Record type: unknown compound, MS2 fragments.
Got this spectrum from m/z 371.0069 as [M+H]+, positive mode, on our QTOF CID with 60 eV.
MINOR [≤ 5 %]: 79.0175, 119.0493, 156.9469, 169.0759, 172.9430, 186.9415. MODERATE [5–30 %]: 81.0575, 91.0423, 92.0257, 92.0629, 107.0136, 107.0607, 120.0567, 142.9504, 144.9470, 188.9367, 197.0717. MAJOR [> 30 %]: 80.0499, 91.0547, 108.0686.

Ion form [M+H]+; neutral M computed as 371.0069 - 1.0073 = 369.9996.
Elemental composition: C14H15BrN2O3S, +2.6 ppm, RDBE 8.
Taking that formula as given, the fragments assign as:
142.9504 C5H4Br+, loss of C9H12N2O3S
120.0567 C8H8O+, loss of C6H8BrN2O2S
119.0493 C8H7O+, loss of C6H9BrN2O2S
108.0686 C6H8N2+, loss of C8H8BrO3S
107.0607 C6H7N2+, loss of C8H9BrO3S
92.0629 C7H8+, loss of C7H8BrN2O3S
91.0547 C7H7+, loss of C7H9BrN2O3S
91.0423 C6H5N+, loss of C8H11BrNO3S
80.0499 C5H6N+, loss of C9H10BrNO3S
Formula C14H15BrN2O3S - structure CCOc1cc(S(=O)(=O)Nc2ncccc2C)ccc1Br.
